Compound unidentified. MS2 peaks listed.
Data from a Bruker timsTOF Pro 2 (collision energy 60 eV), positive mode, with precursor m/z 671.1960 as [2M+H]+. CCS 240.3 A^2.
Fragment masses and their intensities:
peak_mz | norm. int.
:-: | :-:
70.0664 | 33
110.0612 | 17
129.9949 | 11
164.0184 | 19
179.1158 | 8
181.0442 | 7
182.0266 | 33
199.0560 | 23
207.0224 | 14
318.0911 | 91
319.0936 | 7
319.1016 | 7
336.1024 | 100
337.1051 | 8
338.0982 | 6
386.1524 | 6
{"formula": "C15H17N3O4S", "smiles": "C(C(=O)N1CCCC1c1nc(C(=O)O)cs1)c1c(C)noc1C", "name": "2-{1-[2-(3,5-dimethyl-1,2-oxazol-4-yl)acetyl]pyrrolidin-2-yl}-1,3-thiazole-4-carboxylic acid"}
